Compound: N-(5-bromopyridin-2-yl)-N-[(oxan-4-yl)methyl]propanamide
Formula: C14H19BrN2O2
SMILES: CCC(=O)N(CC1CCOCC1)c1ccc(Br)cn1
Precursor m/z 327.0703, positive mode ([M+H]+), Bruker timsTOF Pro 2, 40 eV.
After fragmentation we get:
69.071 / 0.04
77.040 / 0.03
79.055 / 0.04
81.071 / 0.16
99.081 / 0.27
155.946 / 0.03
172.972 / 0.32
184.972 / 1.00
253.034 / 0.06
271.045 / 0.80
